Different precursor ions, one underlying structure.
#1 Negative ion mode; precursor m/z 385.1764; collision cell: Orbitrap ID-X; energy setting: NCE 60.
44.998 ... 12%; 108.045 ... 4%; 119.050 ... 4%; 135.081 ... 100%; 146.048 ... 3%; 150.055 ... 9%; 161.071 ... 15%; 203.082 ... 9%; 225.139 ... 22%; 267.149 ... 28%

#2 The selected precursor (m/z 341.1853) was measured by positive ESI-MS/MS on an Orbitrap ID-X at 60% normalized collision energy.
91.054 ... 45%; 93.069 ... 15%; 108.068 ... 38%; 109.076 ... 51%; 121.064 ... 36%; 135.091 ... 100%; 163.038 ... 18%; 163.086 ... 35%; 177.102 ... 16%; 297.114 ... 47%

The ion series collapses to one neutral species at 340.1782 from 385.1764 as [M+HCOO]-, 340.1780 from 341.1853 as [M+H]+.
Formula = C20H24N2O3
Fragments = from the [M+HCOO]- precursor, 267.149 C17H19N2O-, 203.082 C11H11N2O2-, 161.071 C9H9N2O-, 135.081 C9H11O-, 119.050 C8H7O-
Smiles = CC(=O)Nc1cccc(NC(=O)C(C)Oc2ccc(C(C)C)cc2)c1
